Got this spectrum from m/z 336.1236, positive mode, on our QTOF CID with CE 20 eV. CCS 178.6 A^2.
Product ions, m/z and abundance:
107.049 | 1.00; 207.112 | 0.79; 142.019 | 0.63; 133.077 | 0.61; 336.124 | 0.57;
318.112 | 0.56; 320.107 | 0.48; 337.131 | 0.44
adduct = [M+H]+
neutral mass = 335.1149
formula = C15H18ClN5O2
rdbe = 9
groups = alcohol, pyrimidine, aryl chloride
smiles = OC1CC(c2nc(C3CC3)no2)CC1CNc1ncc(Cl)cn1
